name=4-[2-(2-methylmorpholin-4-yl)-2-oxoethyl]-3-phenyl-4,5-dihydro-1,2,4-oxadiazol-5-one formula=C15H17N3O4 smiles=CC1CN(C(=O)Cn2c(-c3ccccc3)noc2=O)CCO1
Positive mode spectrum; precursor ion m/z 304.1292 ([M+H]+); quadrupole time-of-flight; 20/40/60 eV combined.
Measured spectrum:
above 30% of base peak: 77.039 100.076 114.092 131.061 210.074
5-30%: 81.033 84.081 92.049 129.051 133.077 142.087 149.058 150.054 232.145 239.101 260.140 304.129
below 5%: 127.036
